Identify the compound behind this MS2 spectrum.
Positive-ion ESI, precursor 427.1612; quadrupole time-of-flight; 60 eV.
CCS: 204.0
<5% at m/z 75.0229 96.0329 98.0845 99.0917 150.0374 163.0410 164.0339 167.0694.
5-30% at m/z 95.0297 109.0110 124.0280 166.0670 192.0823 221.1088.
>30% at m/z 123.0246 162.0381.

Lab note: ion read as [M+H]+, so M = 427.1612 - 1.0073 = 426.1539 Da.
Formula: C22H23FN4O2S, +3.2 ppm, RDBE 13 (one of 202 candidates at 10 ppm).
Fragment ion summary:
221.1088 C12H14FN2O+, loss of C10H10N2OS
192.0823 C11H11FNO+, loss of C11H13N3OS
166.0670 C9H9FNO+, loss of C13H15N3OS
123.0246 C7H4FO+, loss of C15H20N4OS
98.0845 C5H10N2+, loss of C17H14FN2O2S
95.0297 C6H4F+, loss of C16H20N4O2S
Record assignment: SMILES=O=C(CN1CCN(C(=O)c2cccc(F)c2)CC1)NCCc1nc2ccccc2s1; formula=C22H23FN4O2S
